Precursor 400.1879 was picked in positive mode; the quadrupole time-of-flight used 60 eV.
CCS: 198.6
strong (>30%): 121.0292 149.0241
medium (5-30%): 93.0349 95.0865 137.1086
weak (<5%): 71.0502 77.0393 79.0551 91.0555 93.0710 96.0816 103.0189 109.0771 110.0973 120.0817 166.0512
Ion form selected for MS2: [M+H]+. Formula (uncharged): C21H25N3O5. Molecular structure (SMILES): O=C(O)c1cccc(C(=O)NC2(c3noc(C4CCCO4)n3)CCCCCC2)c1.
